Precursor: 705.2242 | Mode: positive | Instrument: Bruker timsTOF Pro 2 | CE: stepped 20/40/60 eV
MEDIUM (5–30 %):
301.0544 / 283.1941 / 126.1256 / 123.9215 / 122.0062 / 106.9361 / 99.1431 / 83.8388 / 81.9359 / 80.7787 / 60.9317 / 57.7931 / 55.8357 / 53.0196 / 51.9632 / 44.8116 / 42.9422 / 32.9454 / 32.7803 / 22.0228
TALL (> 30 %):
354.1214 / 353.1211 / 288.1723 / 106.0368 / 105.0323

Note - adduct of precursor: [2M+H]+
Monoisotopic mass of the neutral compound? 352.1093
Precursor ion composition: C32H41N4O10S2+
Annotate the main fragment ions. 105.0323 C7H5O+
What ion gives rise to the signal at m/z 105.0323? C7H5O+
Which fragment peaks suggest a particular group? 105.0323 = benzoyl
Suggest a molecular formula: C16H20N2O5S
Unsaturation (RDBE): 8
What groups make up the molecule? carboxylic acid; amide; sulfonamide; benzene ring; piperidine
Structure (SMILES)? O=C(O)C1CCCN(S(=O)(=O)C2CN(C(=O)c3ccccc3)C2)C1
Record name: 1-[(1-benzoylazetidin-3-yl)sulfonyl]piperidine-3-carboxylic acid
